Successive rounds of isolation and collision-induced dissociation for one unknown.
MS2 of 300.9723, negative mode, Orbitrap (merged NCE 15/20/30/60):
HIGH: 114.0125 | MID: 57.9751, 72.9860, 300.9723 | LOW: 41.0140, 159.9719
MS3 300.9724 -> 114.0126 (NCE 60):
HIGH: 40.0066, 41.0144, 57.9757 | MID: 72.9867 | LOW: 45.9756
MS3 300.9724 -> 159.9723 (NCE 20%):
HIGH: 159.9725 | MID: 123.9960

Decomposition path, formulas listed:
C10H7Cl2N4OS- -(C7H3Cl2NO)-> C3H4N3S-
C10H7Cl2N4OS- -(C4H3N3OS)-> C6H4Cl2N-
1. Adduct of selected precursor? [M-H]-
2. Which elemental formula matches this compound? C10H8Cl2N4OS
3. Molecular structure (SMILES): s1c(C)nnc1NC(=O)Nc1ccc(Cl)c(Cl)c1
